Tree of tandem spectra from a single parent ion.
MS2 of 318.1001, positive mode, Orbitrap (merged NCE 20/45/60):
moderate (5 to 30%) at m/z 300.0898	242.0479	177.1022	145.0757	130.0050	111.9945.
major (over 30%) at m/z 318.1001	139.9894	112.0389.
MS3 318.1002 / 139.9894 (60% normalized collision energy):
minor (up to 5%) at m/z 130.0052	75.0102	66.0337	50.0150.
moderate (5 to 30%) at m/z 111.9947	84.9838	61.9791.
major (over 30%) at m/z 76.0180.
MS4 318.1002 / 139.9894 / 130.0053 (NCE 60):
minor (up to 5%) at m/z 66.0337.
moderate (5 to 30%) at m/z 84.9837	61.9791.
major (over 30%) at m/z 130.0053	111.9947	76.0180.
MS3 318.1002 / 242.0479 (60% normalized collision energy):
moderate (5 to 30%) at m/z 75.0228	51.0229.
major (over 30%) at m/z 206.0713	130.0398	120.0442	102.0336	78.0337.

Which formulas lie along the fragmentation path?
C16H17ClN3O2+, minus C10H14N2O gives C6H3ClNO+
C16H17ClN3O2+, minus C3H8O2 gives C13H9ClN3+
1. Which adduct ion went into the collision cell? [M+H]+
2. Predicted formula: C16H16ClN3O2
3. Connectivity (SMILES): O=C(Nc1ccccc1N1CCOCC1)c1cccnc1Cl
